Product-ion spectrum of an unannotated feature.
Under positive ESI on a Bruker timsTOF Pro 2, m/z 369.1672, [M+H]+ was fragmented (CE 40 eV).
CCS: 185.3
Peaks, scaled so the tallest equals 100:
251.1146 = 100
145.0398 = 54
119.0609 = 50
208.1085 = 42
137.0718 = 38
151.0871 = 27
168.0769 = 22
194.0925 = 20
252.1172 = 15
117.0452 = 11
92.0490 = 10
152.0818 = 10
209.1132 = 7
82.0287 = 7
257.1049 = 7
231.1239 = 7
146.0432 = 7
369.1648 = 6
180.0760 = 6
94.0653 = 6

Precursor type [M+H]+; M(neutral) = 369.1672 - 1.0073 = 368.1599 Da.
Accurate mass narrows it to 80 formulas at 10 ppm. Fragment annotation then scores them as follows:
C18H20N6O3 +0.6 ppm, 100%
C18H28N2O2S2 +1.9 ppm, 99%
C15H21FN6O4 -2.5 ppm, 100%
C12H21N10O2P +3.4 ppm, 100%
Result: C18H20N6O3 (+0.6 ppm, RDBE 12). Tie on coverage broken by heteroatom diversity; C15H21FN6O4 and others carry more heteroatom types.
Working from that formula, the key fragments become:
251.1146 C11H15N4O3+, loss of C7H6N2
208.1085 C10H14N3O2+, loss of C8H7N3O
168.0769 C7H10N3O2+, loss of C11H11N3O
145.0398 C8H5N2O+, loss of C10H16N4O2
119.0609 C7H7N2+, loss of C11H14N4O3
Substructure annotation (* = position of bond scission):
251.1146 *C(=O)NC1CCN(c2cc(=O)n(C)c(=O)n2C)C1
208.1085 *C1CCN(c2cc(=O)n(C)c(=O)n2C)C1
145.0398 *C(=O)c1ncc2ccccn12
119.0609 *c1ncc2ccccn12
Our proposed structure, Cn1c(N2CCC(NC(=O)c3ncc4ccccn34)C2)cc(=O)n(C)c1=O, matches the formula C18H20N6O3.
